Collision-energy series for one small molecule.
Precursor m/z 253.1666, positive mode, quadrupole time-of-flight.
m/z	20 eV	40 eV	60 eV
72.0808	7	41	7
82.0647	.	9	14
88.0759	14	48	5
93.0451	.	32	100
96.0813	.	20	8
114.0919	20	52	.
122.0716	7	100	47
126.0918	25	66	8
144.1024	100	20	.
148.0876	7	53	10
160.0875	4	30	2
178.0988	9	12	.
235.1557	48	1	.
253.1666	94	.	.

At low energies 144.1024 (C7H14NO2+) dominates the spectrum; 93.0451 (C5H5N2+) does so at high energies.
{"adduct": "[M+H]+", "fragments": "235.1557 C12H19N4O+; 178.0988 C9H12N3O+; 160.0875 C9H10N3+; 148.0876 C8H10N3+; 144.1024 C7H14NO2+; 126.0918 C7H12NO+; 122.0716 C6H8N3+; 114.0919 C6H12NO+", "formula": "C12H20N4O2", "smiles": "Cc1cnc(NCC2(CO)COCCN2C)nc1"}
